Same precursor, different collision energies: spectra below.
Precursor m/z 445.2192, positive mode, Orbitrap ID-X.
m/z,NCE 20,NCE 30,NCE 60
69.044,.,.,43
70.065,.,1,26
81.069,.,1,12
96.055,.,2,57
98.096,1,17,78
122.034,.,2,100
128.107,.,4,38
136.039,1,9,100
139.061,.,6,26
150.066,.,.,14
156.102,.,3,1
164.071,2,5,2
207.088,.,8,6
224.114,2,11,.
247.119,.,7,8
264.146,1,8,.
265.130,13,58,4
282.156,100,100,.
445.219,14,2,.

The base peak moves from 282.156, C12H20N5O3+, at the lowest energy to 122.034, C5H4N3O+, at the highest.
Q: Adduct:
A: [M+H]+
Q: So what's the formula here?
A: C21H28N6O5
Q: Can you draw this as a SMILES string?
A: C1C(C)OC(C)CN1C(=O)Cn1cc(NC(=O)NC(CC)c2cccc([N+](=O)[O-])c2)cn1
